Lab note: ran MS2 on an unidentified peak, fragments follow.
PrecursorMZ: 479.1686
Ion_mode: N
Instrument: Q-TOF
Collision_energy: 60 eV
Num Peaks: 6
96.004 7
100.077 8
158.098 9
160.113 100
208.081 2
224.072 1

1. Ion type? [M+HCOO]-
2. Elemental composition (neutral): C22H30N2O3S2
3. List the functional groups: amide; aniline nitrogen; sulfonamide; benzene ring; thiophene
4. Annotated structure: CC(C)C1CN(S(=O)(=O)c2ccc(CCNC(=O)C(C)(C)C)s2)c2ccccc21
